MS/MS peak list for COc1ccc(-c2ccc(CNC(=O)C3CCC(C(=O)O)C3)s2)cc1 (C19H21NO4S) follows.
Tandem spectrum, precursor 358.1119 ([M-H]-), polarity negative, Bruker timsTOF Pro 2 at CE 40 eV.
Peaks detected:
135.999 3 C7H4OS-
138.056 6 C7H8NO2-
174.014 51 C10H6OS-
189.038 100 C11H9OS-
202.033 20 C11H8NOS-
218.064 3 C12H12NOS-
272.074 5 C15H14NO2S-
299.096 3 C17H17NO2S-
314.123 7 C18H20NO2S-
358.112 3 C19H20NO4S-
